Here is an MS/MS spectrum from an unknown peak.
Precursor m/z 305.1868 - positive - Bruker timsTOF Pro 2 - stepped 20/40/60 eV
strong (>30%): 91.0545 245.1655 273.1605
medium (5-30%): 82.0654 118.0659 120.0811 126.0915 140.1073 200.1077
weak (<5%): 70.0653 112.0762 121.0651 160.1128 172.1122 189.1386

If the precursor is [M+H]+, then M = 305.1868 - 1.0073 = 304.1795 Da.
Within 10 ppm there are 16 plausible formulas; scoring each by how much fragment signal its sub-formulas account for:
C17H24N2O3 +2.7 ppm, 97%
C12H25ClN6O +5.5 ppm, 73%
C11H25N6O2P +6.1 ppm, 84%
C10H21FN8O2 +7.8 ppm, 85%
C12H22F2N6O -9.2 ppm, 82%
With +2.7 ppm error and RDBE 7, C17H24N2O3 fits the fragments better than the alternatives.
With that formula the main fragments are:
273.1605 C16H21N2O2+, loss of methanol (CH4O)
245.1655 C15H21N2O+, loss of C2H4O2
140.1073 C8H14NO+, loss of C9H11NO2
126.0915 C7H12NO+, loss of C10H13NO2
120.0811 C8H10N+, loss of C9H15NO3
91.0545 C7H7+, loss of C10H18N2O3; benzyl/tropylium
82.0654 C5H8N+, loss of C12H17NO3
Fragment-to-structure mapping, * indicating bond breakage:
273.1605 *C(C(=O)N1CCC(NC(=O)CC)CC1)c1ccccc1
140.1073 *CCC(CC*)NC(=O)CC
91.0545 *C(*)c1ccccc1
82.0654 *C1CCN(*)CC1
Everything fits CCC(=O)NC1CCN(C(=O)C(OC)c2ccccc2)CC1, a C17H24N2O3 molecule.
Stereochemical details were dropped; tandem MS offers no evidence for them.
